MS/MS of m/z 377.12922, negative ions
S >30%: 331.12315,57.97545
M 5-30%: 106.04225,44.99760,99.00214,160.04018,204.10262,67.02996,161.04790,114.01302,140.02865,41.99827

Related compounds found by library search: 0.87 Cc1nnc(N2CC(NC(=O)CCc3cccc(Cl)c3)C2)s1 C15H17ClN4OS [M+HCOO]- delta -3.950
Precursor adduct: [M+HCOO]-
Which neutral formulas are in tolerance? C16H20N4O2S (+1.0 ppm), C12H25FO7S (+1.5 ppm), C15H22ClFN2O3 (+2.2 ppm), C13H21FN4O3S (-2.5 ppm), C11H15F3N8O (-3.2 ppm); 31 CHNOPSFCl formulas within 5 ppm
Suggest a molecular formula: C16H20N4O2S
Predicted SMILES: Cc1nnc(N2CC(NC(=O)c3ccc(OC(C)C)cc3)C2)s1
Instrument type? Orbitrap ID-X, MSn scans merged into one pseudo-MS2
Which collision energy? merged NCE 15/20/40/60
